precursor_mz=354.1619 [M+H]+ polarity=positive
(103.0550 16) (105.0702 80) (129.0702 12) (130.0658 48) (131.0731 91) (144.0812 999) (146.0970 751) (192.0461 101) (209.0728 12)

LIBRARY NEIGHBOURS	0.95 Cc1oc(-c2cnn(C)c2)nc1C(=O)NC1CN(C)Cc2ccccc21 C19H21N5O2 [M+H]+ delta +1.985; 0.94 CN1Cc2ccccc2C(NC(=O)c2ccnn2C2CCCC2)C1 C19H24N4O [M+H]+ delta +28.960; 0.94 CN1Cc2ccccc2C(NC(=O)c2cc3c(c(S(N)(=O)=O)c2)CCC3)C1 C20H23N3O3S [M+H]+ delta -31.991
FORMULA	C20H20FN3O2
FRAGMENTS	192.0461 C10H7FNO2+; 146.0970 C10H12N+; 144.0812 C10H10N+; 131.0731 C9H9N+; 105.0702 C8H9+
SMILES	CN1Cc2ccccc2C(NC(=O)c2cc3c(cc2F)NC(=O)CC3)C1
INSTRUMENT	Bruker timsTOF Pro 2
COLLISION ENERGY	40 eV
CCS	187.0
